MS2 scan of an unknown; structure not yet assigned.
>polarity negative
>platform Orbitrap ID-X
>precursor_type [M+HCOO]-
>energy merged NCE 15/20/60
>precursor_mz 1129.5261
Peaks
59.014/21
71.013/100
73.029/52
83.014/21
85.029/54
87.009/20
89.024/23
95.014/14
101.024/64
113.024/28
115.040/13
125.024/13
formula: C50H84O25
groups: alcohol, glycoside
name: Capsianoside ii
smiles: C=CC(C)(CCC=C(C)CCC=C(C)CCC=C(C)COC1OC(C)C(O)C(OC2OC(COC3OC(C)C(O)C(O)C3O)C(O)C(O)C2O)C1O)OC1OC(CO)C(O)C(O)C1OC1OC(CO)C(O)C(O)C1O
